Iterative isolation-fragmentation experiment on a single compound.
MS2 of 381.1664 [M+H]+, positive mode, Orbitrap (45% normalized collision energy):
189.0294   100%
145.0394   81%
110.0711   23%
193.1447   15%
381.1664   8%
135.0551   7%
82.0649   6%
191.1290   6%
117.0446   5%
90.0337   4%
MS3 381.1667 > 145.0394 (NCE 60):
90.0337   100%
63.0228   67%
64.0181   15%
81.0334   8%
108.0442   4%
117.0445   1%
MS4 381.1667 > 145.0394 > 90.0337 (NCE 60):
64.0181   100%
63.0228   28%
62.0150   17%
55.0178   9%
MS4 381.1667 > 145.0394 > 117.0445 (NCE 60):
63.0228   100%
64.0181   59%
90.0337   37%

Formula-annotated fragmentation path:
C19H21N6O3+ -(C11H16N4O2)-> C8H5N2O+ -(C2HNO)-> C6H4N+
C19H21N6O3+ -(C11H16N4O2)-> C8H5N2O+ -(CO)-> C7H5N2+
{"formula": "C19H20N6O3", "smiles": "O=C(c1cccc(-c2noc(=O)[nH]2)c1)N1CCC(c2nnc3n2CCC3)CC1"}
